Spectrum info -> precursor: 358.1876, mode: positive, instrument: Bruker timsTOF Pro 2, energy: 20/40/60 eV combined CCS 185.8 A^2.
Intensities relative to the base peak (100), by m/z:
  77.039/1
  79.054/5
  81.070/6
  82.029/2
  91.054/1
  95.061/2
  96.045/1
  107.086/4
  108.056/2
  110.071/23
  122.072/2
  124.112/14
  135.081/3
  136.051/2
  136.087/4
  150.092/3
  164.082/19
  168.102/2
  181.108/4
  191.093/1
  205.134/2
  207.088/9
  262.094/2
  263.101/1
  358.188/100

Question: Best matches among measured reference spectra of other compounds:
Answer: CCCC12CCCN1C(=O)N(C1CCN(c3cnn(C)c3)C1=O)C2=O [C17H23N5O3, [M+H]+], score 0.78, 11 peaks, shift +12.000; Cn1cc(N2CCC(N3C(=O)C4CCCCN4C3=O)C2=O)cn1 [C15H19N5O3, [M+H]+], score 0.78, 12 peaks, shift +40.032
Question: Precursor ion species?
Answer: [M+H]+
Question: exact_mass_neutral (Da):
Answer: 357.1801
Question: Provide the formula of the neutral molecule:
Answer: C18H23N5O3
Question: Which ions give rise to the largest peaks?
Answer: 207.088 C9H11N4O2+, 181.108 C8H13N4O+, 164.082 C8H10N3O+, 136.087 C7H10N3+, 124.112 C8H14N+, 110.071 C5H8N3+, 81.070 C6H9+, 79.054 C6H7+
Question: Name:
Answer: 2-[1-(1-methyl-1H-pyrazol-4-yl)-2-oxopyrrolidin-3-yl]-decahydro-1H-imidazo[1,5-a]indole-1,3-dione
Question: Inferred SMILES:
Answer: C1(N2C(=O)C3CC4CCCCC4N3C2=O)CCN(c2cnn(C)c2)C1=O
